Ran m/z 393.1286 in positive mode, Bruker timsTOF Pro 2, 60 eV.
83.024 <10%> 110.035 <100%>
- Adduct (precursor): [M+H]+
- Neutral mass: 392.1209
- Candidate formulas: C17H15F3N6O2 (+1.2 ppm), C14H31Cl2N2O2PS (-2.0 ppm), C15H26ClN4O2PS (+2.7 ppm), C14H30ClO6PS (+6.1 ppm); 160 CHNOPSFCl formulas within 10 ppm
- State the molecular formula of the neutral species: C17H15F3N6O2
- Annotate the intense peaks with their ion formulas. 110.035 C4H4N3O+
- Can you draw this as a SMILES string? Cn1cnc(C(=O)N2CCC(c3nc(-c4ccccc4)no3)(C(F)(F)F)C2)n1
